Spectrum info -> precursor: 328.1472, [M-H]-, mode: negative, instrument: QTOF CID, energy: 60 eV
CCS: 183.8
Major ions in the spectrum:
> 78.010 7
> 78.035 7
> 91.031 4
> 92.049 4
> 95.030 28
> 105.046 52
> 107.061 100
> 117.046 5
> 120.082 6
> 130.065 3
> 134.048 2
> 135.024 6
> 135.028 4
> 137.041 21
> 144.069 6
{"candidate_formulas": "C19H24NO2P (0.0 ppm), C11H20FN9S (-0.5 ppm), C20H24ClNO (-0.5 ppm), C18H20FN3O2 (+1.6 ppm), C13H21ClFN7 (+4.2 ppm); 39 CHNOPSFCl formulas within 10 ppm", "formula": "C18H20FN3O2", "rdbe": "10", "groups": "amide, benzene ring, morpholine, pyrazole, aryl fluoride", "smiles": "CC1CN(C(=O)c2n[nH]c3c2CCC3)CC(c2ccc(F)cc2)O1"}
